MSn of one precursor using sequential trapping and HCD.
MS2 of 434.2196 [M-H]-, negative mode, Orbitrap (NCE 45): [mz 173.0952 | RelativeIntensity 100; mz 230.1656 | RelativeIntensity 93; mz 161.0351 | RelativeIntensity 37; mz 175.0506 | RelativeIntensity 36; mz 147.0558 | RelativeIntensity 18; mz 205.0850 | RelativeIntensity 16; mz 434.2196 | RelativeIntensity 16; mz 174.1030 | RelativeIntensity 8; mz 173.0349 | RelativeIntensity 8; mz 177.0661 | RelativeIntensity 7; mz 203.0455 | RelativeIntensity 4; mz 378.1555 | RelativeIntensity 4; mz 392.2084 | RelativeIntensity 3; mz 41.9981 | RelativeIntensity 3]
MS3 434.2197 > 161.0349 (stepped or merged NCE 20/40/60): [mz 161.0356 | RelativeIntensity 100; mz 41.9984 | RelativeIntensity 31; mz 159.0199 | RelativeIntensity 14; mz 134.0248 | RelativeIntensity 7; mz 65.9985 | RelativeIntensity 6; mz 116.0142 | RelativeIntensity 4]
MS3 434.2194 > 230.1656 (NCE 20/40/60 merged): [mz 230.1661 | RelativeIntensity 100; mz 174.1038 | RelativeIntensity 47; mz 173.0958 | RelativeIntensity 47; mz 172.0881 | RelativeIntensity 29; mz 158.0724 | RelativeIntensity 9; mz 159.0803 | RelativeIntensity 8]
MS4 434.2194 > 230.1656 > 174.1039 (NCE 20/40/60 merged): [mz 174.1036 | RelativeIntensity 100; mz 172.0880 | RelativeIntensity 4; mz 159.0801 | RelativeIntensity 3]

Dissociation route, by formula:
C24H28N5O3- -(C16H23N3O)-> C8H5N2O2-
C24H28N5O3- -(C10H8N2O3)-> C14H20N3- -(C4H8)-> C10H12N3-
FORMULA: C24H29N5O3
SMILES: Cc1nn(C(C)(C)C)c2nc(C(C)C)cc(C(=O)Nc3ccc4c(c3)OCC(=O)N4C)c12
